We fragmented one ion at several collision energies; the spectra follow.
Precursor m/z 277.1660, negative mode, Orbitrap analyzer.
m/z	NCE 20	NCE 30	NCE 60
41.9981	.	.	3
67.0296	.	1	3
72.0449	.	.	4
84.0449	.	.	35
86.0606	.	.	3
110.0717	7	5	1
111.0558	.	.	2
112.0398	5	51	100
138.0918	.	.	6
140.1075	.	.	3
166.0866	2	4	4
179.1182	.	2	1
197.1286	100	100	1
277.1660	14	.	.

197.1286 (C10H17N2O2-) dominates at low energy and 112.0398 (C5H6NO2-) at high energy.
Which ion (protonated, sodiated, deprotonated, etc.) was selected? [M-H]-. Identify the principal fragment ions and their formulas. 197.1286 C10H17N2O2-, 112.0398 C5H6NO2-, 84.0449 C4H6NO-. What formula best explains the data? C14H22N4O2. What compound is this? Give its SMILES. CN(Cc1ccn[nH]1)C(=O)CCC(=O)NC1CCCC1.
